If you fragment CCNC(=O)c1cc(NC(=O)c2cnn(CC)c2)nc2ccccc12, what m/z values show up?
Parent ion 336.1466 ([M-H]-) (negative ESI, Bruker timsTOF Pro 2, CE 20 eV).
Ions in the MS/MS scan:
Dominant, over 30%: 265.110 [C15H13N4O-], 336.147 [C18H18N5O2-]
Intermediate, 5 to 30%: 95.062 [C5H7N2-], 143.061 [C9H7N2-], 169.041 [C10H5N2O-], 237.079 [C13H9N4O-], 240.077 [C13H10N3O2-]
Minor, up to 5%: 214.099 [C12H12N3O-]
